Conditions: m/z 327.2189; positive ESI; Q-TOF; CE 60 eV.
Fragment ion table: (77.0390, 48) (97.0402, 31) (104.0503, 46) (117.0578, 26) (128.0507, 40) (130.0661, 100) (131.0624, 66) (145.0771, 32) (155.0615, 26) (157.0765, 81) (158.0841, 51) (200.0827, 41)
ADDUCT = [M+H]+
FORMULA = C19H26N4O
GROUPS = urea; benzene ring; pyrazole
SMILES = CCC1CCCN(C(=O)Nc2cn(-c3ccccc3)nc2C)CC1
NAME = 4-ethyl-N-(3-methyl-1-phenyl-1H-pyrazol-4-yl)azepane-1-carboxamide
